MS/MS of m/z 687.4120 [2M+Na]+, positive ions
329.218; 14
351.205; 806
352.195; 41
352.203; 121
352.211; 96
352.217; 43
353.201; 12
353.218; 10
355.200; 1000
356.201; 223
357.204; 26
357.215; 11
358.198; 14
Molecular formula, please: C19H28N2O3
Looking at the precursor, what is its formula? C38H56N4NaO6+
Instrument: Bruker timsTOF Pro 2
CE: stepped 20/40/60 eV
Collision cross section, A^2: 264.9
